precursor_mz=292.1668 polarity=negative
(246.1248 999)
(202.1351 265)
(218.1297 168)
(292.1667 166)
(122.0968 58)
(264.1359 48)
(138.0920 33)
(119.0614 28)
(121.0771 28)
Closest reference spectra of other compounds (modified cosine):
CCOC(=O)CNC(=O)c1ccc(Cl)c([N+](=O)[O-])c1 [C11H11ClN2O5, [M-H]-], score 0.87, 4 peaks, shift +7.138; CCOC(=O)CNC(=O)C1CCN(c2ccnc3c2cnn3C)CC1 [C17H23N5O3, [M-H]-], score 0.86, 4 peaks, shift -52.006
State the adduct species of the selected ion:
[M-H]-
Which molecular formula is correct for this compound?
C15H23N3O3
Main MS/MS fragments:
264.1359 C13H18N3O3-, 246.1248 C13H16N3O2-, 218.1297 C12H16N3O-, 202.1351 C12H16N3-, 138.0920 C8H12NO-, 122.0968 C8H12N-
Structural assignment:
CCOC(=O)C(NC(=O)C1CCn2cncc2C1)C(C)C
Instrument:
Bruker timsTOF Pro 2
Collision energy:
stepped 20/40/60 eV
Collision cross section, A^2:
172.0
